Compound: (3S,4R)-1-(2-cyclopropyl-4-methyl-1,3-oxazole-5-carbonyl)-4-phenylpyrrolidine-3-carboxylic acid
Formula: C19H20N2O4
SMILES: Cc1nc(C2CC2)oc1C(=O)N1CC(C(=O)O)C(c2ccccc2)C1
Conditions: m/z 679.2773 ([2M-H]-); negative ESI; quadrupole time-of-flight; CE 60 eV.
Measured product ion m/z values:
pico 117.070 intens. 100 <C9H9->, pico 122.060 intens. 36 <C7H8NO->, pico 165.067 intens. 31 <C8H9N2O2->, pico 172.076 intens. 2 <C11H10NO->, pico 295.147 intens. 12 <C18H19N2O2->, pico 339.136 intens. 23 <C19H19N2O4->
Collision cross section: 258.0
